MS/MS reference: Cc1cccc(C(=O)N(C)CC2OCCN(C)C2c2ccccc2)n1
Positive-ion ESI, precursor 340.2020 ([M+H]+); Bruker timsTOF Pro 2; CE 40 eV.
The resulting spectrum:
abundant [over 30%]: 92.050 / 120.045 / 163.087
less abundant [5 to 30%]: 99.069 / 110.061 / 190.124
low abundance [up to 5%]: 91.055 / 117.071 / 138.056 / 177.104
Ion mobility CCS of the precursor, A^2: 179.5
